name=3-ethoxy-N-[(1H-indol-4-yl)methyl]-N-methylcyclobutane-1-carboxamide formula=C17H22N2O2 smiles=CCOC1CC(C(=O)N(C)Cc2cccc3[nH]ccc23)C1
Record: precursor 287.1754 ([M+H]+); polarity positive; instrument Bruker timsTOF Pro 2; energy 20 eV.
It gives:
99.0448 5
112.0762 7
127.0759 10
130.0657 100
158.1182 18
170.0974 5
170.1184 3
287.1762 11
